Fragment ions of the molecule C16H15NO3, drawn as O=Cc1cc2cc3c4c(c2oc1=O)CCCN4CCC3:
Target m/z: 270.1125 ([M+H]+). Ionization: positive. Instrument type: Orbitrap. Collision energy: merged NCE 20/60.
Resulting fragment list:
270.1125:999[C16H16NO3+] 268.0970:182 212.1070:136[C14H14NO+] 184.1120:105[C13H14N+] 186.0913:85[C12H12NO+] 242.1172:68[C15H16NO2+] 186.1277:48 214.0862:43[C13H12NO2+] 240.1020:25[C15H14NO2+] 213.1142:24[C14H15NO+] 158.0963:21
